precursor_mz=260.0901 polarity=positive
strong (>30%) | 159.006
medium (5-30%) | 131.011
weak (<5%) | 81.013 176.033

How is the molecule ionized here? [M+H]+. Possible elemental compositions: C12H12F3NO2 (+3.1 ppm), C10H17N3OS2 (+5.9 ppm), C6H15ClFN5O3 (-7.4 ppm), C8H19FNO3PS (+8.1 ppm), C7H19ClN3O3P (-9.4 ppm); 24 CHNOPSFCl formulas within 10 ppm. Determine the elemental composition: C12H12F3NO2. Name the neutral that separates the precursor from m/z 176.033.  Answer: C5H8O. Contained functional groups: amide; benzene ring; aryl fluoride. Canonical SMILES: CC1OCCC1NC(=O)c1c(F)ccc(F)c1F. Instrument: Bruker timsTOF Pro 2. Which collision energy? 40 eV. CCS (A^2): 146.9.
